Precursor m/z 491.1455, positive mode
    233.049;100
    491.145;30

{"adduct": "[M+H]+", "formula": "C25H20F2N6OS", "smiles": "Cn1c(SCC(=O)N2N=C(c3ccc(F)cc3)CC2c2ccc(F)cc2)nnc1-c1ccncc1", "instrument": "Orbitrap ID-X", "collision_energy": "NCE 20"}
